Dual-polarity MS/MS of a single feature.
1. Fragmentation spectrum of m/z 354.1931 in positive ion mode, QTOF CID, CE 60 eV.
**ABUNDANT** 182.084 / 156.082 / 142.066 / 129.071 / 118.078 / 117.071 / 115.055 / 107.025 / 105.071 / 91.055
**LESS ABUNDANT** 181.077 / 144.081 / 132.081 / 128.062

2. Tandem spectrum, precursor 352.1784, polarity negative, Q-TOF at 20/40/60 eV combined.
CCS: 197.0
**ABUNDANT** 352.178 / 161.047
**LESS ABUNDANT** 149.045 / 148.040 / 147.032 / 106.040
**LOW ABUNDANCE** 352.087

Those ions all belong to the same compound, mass 353.1858 from 354.1931 as [M+H]+; 353.1857 from 352.1784 as [M-H]-.
Suggest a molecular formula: C19H23N5O2. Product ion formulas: from the [M+H]+ precursor, 142.066 C10H8N+, 129.071 C10H9+, 118.078 C9H10+, 117.071 C9H9+, 115.055 C9H7+. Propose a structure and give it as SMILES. c1(C)ccc(C(CNc2ncnc3onc(C)c23)N2CCOCC2)cc1.
